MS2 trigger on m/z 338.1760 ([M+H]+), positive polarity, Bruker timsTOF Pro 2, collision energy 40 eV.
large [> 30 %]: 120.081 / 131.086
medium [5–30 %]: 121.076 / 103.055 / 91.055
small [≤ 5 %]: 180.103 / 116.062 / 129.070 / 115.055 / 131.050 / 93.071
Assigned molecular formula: C21H23NO3. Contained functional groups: ester, amide, methoxy, benzene ring. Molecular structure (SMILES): COC(=O)C(Cc1ccccc1)NC(=O)Cc1ccc2c(c1)CCC2.
